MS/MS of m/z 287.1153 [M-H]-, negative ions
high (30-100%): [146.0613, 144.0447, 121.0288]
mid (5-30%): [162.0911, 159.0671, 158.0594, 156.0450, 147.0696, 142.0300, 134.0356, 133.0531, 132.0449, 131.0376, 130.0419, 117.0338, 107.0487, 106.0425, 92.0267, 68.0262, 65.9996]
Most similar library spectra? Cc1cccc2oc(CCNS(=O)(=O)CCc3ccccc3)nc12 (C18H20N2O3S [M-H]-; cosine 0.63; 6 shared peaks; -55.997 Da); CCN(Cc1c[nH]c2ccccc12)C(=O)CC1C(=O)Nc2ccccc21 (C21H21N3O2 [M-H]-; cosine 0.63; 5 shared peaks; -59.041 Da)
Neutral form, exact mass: 288.1222
Which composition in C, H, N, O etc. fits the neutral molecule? C14H16N4O3
Elemental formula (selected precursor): C14H15N4O3-
Main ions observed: 146.0613 C9H8NO-; 144.0447 C9H6NO-; 121.0288 C7H5O2-
What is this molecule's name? 2-(3-methoxyphenyl)-4-(1H-1,2,3-triazole-4-carbonyl)morpholine
What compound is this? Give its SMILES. COc1cccc(C2CN(C(=O)c3c[nH]nn3)CCO2)c1
Instrument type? Bruker timsTOF Pro 2
Which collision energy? 60 eV
Collision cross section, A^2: 165.3
